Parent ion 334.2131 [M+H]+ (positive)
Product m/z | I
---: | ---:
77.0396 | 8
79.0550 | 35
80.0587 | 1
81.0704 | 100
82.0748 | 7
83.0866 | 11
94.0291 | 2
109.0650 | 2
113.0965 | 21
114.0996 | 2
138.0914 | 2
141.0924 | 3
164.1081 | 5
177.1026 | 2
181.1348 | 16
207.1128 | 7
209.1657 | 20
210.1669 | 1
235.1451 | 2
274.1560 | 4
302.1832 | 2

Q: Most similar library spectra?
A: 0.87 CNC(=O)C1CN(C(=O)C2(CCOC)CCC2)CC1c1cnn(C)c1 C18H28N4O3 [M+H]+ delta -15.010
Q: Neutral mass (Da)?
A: 333.2052
Q: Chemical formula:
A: C18H27N3O3
Q: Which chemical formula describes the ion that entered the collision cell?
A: C18H28N3O3+
Q: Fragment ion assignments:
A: 113.0965 C7H13O+, 81.0704 C6H9+, 79.0550 C6H7+
Q: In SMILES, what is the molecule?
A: C(=O)(NC1CCN(C(=O)C2(CCOC)CCC2)CC1)c1ccc[nH]1
Q: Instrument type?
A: Bruker timsTOF Pro 2
Q: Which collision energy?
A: 40 eV
Q: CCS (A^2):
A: 182.6
